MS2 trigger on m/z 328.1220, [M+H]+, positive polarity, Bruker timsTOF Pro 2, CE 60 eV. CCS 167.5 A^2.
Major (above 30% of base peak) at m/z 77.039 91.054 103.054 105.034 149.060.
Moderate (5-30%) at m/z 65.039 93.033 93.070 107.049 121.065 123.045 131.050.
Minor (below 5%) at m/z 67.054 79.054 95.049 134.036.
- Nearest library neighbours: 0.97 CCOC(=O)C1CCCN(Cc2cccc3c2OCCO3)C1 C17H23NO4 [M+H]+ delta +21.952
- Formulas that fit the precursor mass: C15H21NO5S (+2.1 ppm), C10H19ClF5N3O (+3.2 ppm), C17H18N3O2P (+3.2 ppm), C19H21NS2 (+9.7 ppm); 49 CHNOPSFCl formulas within 10 ppm
- Elemental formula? C15H21NO5S
- Structure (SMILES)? CCN(CC)C(=O)CS(=O)(=O)Cc1cccc2c1OCCO2
